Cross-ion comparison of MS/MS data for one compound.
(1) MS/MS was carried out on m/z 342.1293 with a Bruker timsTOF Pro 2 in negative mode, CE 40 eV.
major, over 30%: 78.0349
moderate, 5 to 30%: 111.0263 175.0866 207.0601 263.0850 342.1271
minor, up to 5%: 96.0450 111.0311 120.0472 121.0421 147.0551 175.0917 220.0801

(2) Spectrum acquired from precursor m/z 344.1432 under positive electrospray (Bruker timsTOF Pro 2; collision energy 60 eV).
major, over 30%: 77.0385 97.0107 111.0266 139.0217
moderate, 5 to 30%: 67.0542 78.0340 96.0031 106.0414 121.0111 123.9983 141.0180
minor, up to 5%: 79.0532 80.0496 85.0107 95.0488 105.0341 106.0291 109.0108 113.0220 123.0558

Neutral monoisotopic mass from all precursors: 343.1366 from 342.1293 as [M-H]-; 343.1359 from 344.1432 as [M+H]+.
Q: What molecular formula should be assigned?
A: C18H21N3O2S
Q: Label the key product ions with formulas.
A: from the [M+H]+ precursor, 139.0217 C7H7OS+; 121.0111 C7H5S+; 111.0266 C6H7S+; 97.0107 C5H5S+; 67.0542 C5H7+
Q: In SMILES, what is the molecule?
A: CCc1ccsc1C(=O)N1CCC(NC(=O)c2cccnc2)CC1
